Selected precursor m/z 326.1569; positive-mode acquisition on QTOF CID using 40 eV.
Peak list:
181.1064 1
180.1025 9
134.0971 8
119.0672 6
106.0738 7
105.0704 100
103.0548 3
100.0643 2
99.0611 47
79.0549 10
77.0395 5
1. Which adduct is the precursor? [M+H]+
2. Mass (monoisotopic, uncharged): 325.1489
3. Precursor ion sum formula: C17H22F2NO3+
4. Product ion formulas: 119.0672 C6H9F2+; 105.0704 C8H9+; 99.0611 C6H8F+
5. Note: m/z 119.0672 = C6H9F2+
6. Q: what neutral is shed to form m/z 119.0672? C11H13NO3
7. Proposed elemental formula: C17H21F2NO3
8. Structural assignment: O=C(O)CN(CCc1ccccc1)C(=O)C1CCC(F)(F)CC1
